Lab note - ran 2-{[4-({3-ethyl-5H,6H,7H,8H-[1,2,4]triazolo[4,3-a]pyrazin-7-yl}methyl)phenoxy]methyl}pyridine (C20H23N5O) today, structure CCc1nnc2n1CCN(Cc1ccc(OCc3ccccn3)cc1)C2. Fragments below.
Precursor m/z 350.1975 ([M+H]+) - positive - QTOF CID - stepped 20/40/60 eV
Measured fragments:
[92.0497: 29 C6H6N+; 124.0875: 21 C6H10N3+; 125.0948: 30; 151.0983: 12 C7H11N4+; 152.1059: 18; 170.0971: 3 C12H12N+; 198.0919: 15 C13H12NO+; 258.1474: 4 C14H18N4O+; 350.1980: 100 C20H24N5O+]
CCS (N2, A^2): 172.8
